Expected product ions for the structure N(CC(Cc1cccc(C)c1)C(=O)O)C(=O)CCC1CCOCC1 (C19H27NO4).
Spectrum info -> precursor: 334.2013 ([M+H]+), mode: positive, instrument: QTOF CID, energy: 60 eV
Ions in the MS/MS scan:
65.0400:2[C5H5+] 67.0547:10[C5H7+] 77.0389:11[C6H5+] 79.0546:12[C6H7+] 81.0709:3[C6H9+] 91.0548:100[C7H7+] 93.0705:9[C7H9+] 95.0863:17[C7H11+] 97.0655:5[C6H9O+] 103.0546:8[C8H7+] 105.0708:20[C8H9+] 115.0551:28[C9H7+] 116.0628:52[C9H8+] 119.0863:21[C9H11+] 123.0804:2[C8H11O+] 128.0626:5[C10H8+] 129.0705:24[C10H9+] 131.0863:61[C10H11+] 147.0812:35[C10H11O+] 159.0812:17[C11H11O+]
CCS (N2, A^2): 180.3
